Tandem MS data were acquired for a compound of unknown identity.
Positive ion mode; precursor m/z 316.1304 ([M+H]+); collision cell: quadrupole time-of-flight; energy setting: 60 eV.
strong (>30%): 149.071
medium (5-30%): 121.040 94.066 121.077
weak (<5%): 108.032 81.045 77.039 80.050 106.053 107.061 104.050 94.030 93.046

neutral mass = 315.1219
fragments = 149.071 C8H9N2O+, 121.077 C7H9N2+, 121.040 C6H5N2O+, 108.032 C5H4N2O+, 94.066 C6H8N+
diagnostic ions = 77.039 = phenyl
formula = C16H17N3O4
groups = carboxylic acid; amide; methoxy; benzene ring; pyrazole
smiles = COc1cc(NC(=O)c2cnn3c2CCCC3)ccc1C(=O)O
